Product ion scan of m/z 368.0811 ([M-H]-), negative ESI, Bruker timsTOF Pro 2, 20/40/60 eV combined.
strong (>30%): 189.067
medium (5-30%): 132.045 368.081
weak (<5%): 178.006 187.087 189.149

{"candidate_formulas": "C19H16ClN3O3 (+1.0 ppm), C11H19F4NO6S (+3.9 ppm), C12H18F2N3O6P (-4.7 ppm), C19H19Cl2F2N (+5.7 ppm), C18H13F2N5S (+6.5 ppm); 128 CHNOPSFCl formulas within 10 ppm", "formula": "C19H16ClN3O3", "fragments": "189.067 C10H9N2O2-, 178.006 C9H5ClNO-, 132.045 C8H6NO-", "name": "3-(3-chlorophenyl)-N-[2-methyl-3-(methylcarbamoyl)phenyl]-1,2-oxazole-5-carboxamide", "smiles": "CNC(=O)c1cccc(NC(=O)c2cc(-c3cccc(Cl)c3)no2)c1C"}
